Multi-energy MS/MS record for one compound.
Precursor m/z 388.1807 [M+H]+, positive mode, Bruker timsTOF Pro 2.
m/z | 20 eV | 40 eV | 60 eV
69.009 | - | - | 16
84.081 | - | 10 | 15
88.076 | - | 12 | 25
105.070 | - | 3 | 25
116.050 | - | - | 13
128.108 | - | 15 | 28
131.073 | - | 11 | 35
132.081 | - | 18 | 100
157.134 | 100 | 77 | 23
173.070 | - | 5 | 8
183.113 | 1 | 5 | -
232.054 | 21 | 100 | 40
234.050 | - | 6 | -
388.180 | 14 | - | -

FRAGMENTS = 232.054 C11H10N3OS+, 157.134 C8H17N2O+, 128.108 C7H14NO+, 116.050 C8H6N+, 105.070 C8H9+, 88.076 C4H10NO+, 84.081 C5H10N+, 69.009 C2HN2O+
FORMULA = C19H25N5O2S
SMILES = n1nc(-c2cc(C)cc(C)c2)sc1NC(=O)N1CCC2OCCN(C)C2C1
NAME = N-[5-(3,5-dimethylphenyl)-1,3,4-thiadiazol-2-yl]-4-methyl-octahydro-2H-pyrido[4,3-b][1,4]oxazine-6-carboxamide
